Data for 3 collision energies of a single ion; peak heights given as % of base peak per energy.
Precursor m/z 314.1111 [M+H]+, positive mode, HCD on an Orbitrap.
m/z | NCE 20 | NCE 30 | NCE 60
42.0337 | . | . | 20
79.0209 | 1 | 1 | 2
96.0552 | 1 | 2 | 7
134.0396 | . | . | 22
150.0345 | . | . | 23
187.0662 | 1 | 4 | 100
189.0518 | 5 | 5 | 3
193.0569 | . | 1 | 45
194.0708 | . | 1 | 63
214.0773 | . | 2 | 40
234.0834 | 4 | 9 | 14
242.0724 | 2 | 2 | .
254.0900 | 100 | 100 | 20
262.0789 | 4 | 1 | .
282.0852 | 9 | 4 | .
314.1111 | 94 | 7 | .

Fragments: 254.0900 C12H11F3N3+; 234.0834 C12H10F2N3+; 194.0708 C12H8N3+; 42.0337 C2H4N+
Formula: C14H14F3N3O2
Smiles: COC(C(=O)Nc1cnn(C)c1)c1ccccc1C(F)(F)F
